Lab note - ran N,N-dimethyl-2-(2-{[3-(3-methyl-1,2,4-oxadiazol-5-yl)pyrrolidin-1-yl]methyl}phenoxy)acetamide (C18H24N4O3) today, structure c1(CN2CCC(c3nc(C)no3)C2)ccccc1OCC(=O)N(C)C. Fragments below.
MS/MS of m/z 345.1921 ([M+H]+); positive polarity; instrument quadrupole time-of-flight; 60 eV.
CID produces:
77.0395,4 86.0607,18 91.0548,100 93.0705,10 121.0656,22 148.0761,3 164.1078,3
Ion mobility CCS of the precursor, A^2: 176.1
